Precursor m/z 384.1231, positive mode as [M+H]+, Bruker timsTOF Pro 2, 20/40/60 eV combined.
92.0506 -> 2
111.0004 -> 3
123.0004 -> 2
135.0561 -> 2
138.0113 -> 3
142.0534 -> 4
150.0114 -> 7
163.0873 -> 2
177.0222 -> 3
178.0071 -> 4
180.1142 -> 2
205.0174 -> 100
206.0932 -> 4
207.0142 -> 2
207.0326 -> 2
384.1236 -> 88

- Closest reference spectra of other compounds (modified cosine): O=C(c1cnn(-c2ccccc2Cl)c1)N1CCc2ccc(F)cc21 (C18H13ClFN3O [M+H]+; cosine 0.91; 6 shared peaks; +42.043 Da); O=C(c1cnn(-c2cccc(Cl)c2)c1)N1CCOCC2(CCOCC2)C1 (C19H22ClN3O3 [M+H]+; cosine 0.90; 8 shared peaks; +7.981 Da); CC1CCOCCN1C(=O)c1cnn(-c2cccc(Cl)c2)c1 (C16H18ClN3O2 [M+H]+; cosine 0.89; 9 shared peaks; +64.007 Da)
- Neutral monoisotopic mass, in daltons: 383.1149
- Write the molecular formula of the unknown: C19H18ClN5O2
- Major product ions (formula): 206.0932 C10H12N3O2+; 205.0174 C10H6ClN2O+; 142.0534 C9H6N2+
- Loss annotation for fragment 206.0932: C9H7ClN2
- Functional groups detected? amide; benzene ring; pyrazole; pyrimidine; aryl chloride
- What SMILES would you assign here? C(=O)(c1cnn(-c2cccc(Cl)c2)c1)N1CCc2c(ncn(CC)c2=O)C1
